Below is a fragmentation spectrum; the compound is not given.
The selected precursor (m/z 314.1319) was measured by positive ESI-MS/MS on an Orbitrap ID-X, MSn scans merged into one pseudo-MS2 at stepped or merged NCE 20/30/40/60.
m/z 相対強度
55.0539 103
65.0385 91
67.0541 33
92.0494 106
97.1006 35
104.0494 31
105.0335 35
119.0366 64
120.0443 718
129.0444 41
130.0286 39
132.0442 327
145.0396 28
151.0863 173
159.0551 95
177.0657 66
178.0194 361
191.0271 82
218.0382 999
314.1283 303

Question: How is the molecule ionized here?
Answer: [M+H]+
Question: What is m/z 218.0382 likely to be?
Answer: C10H8N3OS+
Question: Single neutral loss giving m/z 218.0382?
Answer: C7H12
Question: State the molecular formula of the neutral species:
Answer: C17H19N3OS
Question: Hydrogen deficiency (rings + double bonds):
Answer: 10
Question: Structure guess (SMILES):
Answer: N#CCSc1nc2ccccc2c(=O)n1CC1CCCCC1
